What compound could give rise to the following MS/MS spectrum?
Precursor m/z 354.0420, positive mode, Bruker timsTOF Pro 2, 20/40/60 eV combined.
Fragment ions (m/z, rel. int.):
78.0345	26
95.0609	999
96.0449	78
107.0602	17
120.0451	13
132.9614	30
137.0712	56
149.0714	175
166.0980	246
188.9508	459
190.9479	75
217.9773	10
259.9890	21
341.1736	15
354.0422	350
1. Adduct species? [M+H]+
2. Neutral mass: 353.0334
3. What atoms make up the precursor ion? C15H14Cl2N3O3+
4. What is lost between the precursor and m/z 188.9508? C8H11N3O
5. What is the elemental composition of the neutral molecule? C15H13Cl2N3O3
6. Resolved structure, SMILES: O=C(CCNC(=O)c1c(O)cc(Cl)cc1Cl)Nc1ccncc1
